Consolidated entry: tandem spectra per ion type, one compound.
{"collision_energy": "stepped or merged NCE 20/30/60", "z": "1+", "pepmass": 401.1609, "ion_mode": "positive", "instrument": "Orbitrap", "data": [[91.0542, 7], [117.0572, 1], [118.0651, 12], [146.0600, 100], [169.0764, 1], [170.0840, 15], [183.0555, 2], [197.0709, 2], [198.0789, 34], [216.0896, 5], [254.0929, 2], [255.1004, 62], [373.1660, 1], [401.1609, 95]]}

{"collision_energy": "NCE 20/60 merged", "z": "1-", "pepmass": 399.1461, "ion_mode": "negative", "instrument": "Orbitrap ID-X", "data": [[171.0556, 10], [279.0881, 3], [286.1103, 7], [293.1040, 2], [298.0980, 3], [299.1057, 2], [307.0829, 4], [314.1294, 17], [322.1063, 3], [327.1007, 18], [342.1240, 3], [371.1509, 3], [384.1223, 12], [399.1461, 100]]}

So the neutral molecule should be 400.1536 from 401.1609 as [M+H]+; 400.1534 from 399.1461 as [M-H]-.
Empirical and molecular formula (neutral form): C23H20N4O3
Determine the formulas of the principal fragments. from the [M+H]+ precursor, 146.0600 C9H8NO+; 118.0651 C8H8N+; 91.0542 C7H7+
Write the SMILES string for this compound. CN1C(=O)C(c2c(-c3ccccc3)[nH]c3c2c(=O)n(C)c(=O)n3C)c2ccccc21
